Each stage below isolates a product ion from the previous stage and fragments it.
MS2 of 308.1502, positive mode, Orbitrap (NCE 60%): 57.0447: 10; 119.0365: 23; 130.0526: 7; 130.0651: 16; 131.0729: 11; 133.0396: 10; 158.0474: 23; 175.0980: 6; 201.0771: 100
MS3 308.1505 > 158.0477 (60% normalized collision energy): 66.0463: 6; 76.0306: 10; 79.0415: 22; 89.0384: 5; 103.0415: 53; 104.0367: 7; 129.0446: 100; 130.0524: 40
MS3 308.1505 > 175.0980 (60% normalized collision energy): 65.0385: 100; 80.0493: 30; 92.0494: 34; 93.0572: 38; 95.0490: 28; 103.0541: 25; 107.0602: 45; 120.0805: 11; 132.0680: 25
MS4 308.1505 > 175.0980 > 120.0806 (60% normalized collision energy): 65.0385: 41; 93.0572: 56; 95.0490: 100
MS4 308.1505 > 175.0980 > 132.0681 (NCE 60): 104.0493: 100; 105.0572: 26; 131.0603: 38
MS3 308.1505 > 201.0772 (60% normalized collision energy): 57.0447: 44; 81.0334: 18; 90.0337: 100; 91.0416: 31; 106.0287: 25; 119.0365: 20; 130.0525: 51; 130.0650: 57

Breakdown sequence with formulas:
C17H18N5O+ -(C8H7NO)-> C9H11N4+ -(CHN3)-> C8H10N+
C17H18N5O+ -(C8H7NO)-> C9H11N4+ -(CH3N2)-> C8H8N2+
C17H18N5O+ -(C7H9N)-> C10H9N4O+
Adduct	[M+H]+
Formula	C17H17N5O
Name	DDX3-IN-1
Smiles	Cc1cn(-c2ccc(NC(=O)Nc3ccccc3C)cc2)nn1
